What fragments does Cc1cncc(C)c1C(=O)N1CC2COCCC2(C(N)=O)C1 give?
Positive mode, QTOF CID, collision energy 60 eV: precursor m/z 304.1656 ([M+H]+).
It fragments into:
minor | 78.0360 [C5H4N+],81.0693 [C6H9+],82.0655 [C5H8N+],94.0667 [C6H8N+],105.0577 [C7H7N+],124.0753 [C7H10NO+],126.0925 [C7H12NO+],133.0788,304.1684 [C16H22N3O3+]
intermediate | 80.0498 [C5H6N+],91.0422 [C6H5N+],92.0497 [C6H6N+],93.0579 [C6H7N+],229.1338 [C14H17N2O+]
dominant | 77.0388 [C6H5+],79.0546 [C6H7+],106.0656 [C7H8N+],107.0732 [C7H9N+],108.0814 [C7H10N+],134.0610 [C8H8NO+]
Ion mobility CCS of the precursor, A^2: 172.1
